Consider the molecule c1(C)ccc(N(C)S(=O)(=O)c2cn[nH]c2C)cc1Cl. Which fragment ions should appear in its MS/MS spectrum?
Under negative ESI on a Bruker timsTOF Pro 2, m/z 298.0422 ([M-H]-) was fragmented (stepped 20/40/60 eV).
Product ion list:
80.039 | 41
96.033 | 13
144.000 | 100
298.042 | 73
CCS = 164.4
